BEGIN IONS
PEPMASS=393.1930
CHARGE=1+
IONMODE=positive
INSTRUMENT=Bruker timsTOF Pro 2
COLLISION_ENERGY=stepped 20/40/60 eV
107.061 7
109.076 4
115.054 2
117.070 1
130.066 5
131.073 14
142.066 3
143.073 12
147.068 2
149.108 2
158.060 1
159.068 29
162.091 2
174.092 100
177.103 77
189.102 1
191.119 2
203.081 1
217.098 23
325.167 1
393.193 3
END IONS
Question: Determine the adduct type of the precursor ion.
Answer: [M+H]+
Question: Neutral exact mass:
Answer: 392.1848
Question: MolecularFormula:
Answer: C22H24N4O3
Question: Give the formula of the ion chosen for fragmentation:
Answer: C22H25N4O3+
Question: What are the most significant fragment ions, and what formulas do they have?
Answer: 217.098 C12H13N2O2+; 177.103 C10H13N2O+; 174.092 C11H12NO+; 143.073 C10H9N+; 131.073 C9H9N+; 130.066 C9H8N+; 109.076 C6H9N2+; 107.061 C6H7N2+
Question: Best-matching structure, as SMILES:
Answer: COc1ccc2[nH]cc(CCNC(=O)Nc3ccc(NC(=O)C4CC4)cc3)c2c1
